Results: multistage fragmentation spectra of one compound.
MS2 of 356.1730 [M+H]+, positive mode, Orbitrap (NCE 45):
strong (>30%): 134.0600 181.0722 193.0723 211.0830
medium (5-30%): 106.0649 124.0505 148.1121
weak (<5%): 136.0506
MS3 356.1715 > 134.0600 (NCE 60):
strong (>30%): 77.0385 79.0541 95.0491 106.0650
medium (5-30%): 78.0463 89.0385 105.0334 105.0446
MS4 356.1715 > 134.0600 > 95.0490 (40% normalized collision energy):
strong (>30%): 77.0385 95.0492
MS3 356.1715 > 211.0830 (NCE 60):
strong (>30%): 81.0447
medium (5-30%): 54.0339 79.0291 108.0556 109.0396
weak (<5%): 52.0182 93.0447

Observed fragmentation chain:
C18H22N5O3+ -(C10H14N4O2)-> C8H8NO+ -(C2HN)-> C6H7O+
Formula	C18H21N5O3
Smiles	CC(C)c1ccc(NC(=O)Cn2cnc3c2c(=O)n(C)c(=O)n3C)cc1
